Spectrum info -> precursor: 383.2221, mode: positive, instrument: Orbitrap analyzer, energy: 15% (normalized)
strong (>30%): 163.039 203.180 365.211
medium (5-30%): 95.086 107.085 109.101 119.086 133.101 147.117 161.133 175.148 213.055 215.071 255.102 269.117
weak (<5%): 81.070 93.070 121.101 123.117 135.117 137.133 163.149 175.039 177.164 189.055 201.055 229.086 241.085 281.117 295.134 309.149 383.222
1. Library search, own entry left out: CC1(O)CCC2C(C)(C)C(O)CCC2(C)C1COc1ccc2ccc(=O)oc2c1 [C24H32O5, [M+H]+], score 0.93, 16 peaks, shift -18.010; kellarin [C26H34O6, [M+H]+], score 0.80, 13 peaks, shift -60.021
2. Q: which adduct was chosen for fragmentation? [M+H]+
3. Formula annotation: C24H30O4
4. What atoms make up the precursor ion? C24H31O4+
5. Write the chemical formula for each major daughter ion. 365.211 C24H29O3+, 203.180 C15H23+, 163.039 C9H7O3+, 109.101 C8H13+, 95.086 C7H11+
6. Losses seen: H2O (water) to 365.211
7. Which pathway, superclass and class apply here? Shikimates and Phenylpropanoids; Coumarins
8. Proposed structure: C=C1CCC2C(C)(C)C(O)CCC2(C)C1COc1ccc2ccc(=O)oc2c1
9. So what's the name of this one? Gummosin
10. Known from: Ferula assa-foetida, Ferula kokanica, Ferula sinaica, among others
